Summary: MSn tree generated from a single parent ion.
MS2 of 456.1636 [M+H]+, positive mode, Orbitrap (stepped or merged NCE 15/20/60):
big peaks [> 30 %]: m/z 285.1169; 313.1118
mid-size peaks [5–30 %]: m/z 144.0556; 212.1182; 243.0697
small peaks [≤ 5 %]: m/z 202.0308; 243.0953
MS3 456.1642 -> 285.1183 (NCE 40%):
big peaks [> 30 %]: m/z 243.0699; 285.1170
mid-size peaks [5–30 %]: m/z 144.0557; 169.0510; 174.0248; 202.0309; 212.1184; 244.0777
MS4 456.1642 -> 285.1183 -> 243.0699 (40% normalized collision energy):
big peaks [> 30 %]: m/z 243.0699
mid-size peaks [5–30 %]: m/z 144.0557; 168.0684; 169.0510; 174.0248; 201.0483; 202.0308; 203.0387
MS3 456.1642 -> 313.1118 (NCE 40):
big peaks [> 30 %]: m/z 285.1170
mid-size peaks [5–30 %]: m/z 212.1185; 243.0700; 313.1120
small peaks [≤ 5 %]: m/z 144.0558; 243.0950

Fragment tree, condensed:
C21H26N7OS2+ -(C6H9N3OS)-> C15H17N4S+ -(C3H6)-> C12H11N4S+
C21H26N7OS2+ -(C5H9N3S)-> C16H17N4OS+
Q: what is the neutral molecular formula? C21H25N7OS2. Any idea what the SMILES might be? CCCc1nnc(NC(=O)C(CC)Sc2nnc3c4ccccc4n(CCC)c3n2)s1.
